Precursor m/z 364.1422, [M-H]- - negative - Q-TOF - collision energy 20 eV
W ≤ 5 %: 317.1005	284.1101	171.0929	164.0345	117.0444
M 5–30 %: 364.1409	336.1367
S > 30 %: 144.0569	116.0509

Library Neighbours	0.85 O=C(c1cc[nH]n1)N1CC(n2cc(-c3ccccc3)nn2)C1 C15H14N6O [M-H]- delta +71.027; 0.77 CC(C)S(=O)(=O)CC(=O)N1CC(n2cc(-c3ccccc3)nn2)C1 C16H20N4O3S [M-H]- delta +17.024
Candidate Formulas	C18H27Cl2F2N (+1.7 ppm), C19H19N5O3 (+1.9 ppm), C15H23F3N3O2P (+4.0 ppm), C19H19F4N3 (-5.6 ppm), C17H29Cl2NO3 (-8.1 ppm); 73 CHNOPSFCl formulas within 10 ppm
Formula	C19H19N5O3
Fragments	171.0929 C11H11N2-, 144.0569 C8H6N3-
Name	N-{1-oxo-1-[3-(4-phenyl-1H-1,2,3-triazol-1-yl)azetidin-1-yl]propan-2-yl}furan-3-carboxamide
Smiles	CC(NC(=O)c1ccoc1)C(=O)N1CC(n2cc(-c3ccccc3)nn2)C1
